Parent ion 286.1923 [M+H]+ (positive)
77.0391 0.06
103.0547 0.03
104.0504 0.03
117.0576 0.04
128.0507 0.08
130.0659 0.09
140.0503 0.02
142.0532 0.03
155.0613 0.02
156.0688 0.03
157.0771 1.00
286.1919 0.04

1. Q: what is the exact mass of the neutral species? 285.1841
2. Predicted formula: C17H23N3O
3. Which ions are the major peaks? 157.0771 C10H9N2+, 128.0507 C9H6N+, 77.0391 C6H5+
4. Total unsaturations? 8
5. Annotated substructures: alcohol, tertiary amine, benzene ring, piperidine, pyrazole
6. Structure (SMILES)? CC(O)C1CCCCN1Cc1cnn(-c2ccccc2)c1
7. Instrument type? Bruker timsTOF Pro 2
8. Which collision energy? stepped 20/40/60 eV
9. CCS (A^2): 172.6
